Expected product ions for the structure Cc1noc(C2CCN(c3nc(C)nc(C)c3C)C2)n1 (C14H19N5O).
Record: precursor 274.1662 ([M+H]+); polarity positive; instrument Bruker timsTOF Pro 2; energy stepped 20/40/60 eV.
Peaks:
ms2:
  274.167: 100  # C14H20N5O+
  218.129: 13
  217.145: 5
  190.134: 10  # C11H16N3+
  150.103: 32  # C8H12N3+
  121.076: 6  # C7H9N2+
  109.076: 6  # C6H9N2+
  80.050: 5
Collision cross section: 166.3
